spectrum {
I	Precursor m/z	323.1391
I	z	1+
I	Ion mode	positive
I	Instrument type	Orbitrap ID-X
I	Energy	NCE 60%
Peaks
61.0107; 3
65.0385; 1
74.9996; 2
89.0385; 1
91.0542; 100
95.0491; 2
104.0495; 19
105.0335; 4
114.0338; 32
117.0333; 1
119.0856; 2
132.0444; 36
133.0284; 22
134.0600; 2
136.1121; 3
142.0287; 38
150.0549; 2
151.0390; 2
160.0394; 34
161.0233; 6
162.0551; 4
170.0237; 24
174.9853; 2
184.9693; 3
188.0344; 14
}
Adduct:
[M+H]+
Based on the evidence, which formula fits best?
C19H18N2O3
Annotation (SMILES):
C(=O)(NCCCc1ccccc1)C(C#N)=Cc1ccc(O)c(O)c1
Any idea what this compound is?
TYRPHOSTIN AG 555
